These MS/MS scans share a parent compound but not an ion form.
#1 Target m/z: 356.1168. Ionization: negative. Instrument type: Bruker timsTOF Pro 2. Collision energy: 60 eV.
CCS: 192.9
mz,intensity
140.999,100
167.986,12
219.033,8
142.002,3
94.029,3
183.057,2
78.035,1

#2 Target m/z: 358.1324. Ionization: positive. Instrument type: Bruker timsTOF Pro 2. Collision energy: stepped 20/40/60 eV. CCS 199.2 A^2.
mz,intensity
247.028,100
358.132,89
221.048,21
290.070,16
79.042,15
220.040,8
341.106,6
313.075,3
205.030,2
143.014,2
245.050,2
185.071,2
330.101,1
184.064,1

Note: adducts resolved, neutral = 357.1241 from 356.1168 as [M-H]-; 357.1251 from 358.1324 as [M+H]+.
Question: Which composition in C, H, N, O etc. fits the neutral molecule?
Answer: C19H20ClN3O2
Question: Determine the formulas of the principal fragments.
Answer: from the [M+H]+ precursor, 341.106 C19H18ClN2O2+; 290.070 C14H13ClN3O2+; 247.028 C12H8ClN2O2+; 221.048 C11H10ClN2O+; 79.042 C5H5N+
Question: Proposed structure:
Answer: NC1(C(=O)Nc2ccc(Oc3ccncc3)c(Cl)c2)CC2(CCC2)C1
Question: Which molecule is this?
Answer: 2-amino-N-[3-chloro-4-(pyridin-4-yloxy)phenyl]spiro[3.3]heptane-2-carboxamide
